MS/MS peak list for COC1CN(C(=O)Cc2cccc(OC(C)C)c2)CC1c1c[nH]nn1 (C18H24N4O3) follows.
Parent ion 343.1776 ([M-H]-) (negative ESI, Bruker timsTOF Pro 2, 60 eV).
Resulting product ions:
mz,intensity
167.094,100
135.067,64
133.052,5
109.027,3
108.056,56
107.048,34
106.041,4
104.038,3
93.045,4
91.029,4
Ion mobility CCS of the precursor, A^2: 182.7
